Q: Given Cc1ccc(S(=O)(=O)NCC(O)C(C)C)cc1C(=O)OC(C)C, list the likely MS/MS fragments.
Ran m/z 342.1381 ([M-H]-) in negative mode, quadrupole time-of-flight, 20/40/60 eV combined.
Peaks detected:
79.981 16
90.047 3
105.059 2
134.037 9
155.017 5
170.028 25
177.092 18
241.054 15
256.065 42
256.102 2
342.139 100
CCS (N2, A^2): 186.7
